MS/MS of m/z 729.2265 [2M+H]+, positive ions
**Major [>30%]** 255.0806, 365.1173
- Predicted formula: C17H20N2O5S
- MS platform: Bruker timsTOF Pro 2
- Which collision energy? 20 eV
- Collision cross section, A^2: 242.5
